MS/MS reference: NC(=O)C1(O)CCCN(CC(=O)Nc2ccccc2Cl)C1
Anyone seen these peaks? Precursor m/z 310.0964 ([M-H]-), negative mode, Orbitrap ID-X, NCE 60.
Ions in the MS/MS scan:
large, > 30 %: 126.011 [C6H5ClN-] | medium, 5–30 %: 41.998 [CNO-], 90.034 [C6H4N-] | small, ≤ 5 %: 58.029 [C2H4NO-], 96.045 [C5H6NO-], 98.061 [C5H8NO-]
